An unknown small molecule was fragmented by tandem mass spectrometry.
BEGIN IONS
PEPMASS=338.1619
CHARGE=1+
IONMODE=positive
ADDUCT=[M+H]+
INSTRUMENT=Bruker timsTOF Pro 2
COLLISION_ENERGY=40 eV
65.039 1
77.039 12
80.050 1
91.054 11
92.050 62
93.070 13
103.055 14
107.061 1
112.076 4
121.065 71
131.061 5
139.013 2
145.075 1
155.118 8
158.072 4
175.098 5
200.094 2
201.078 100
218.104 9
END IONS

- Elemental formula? C18H19N5O2
- Structural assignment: CC(NC(=O)Nc1ccn(Cc2ccccn2)n1)c1cccc(O)c1
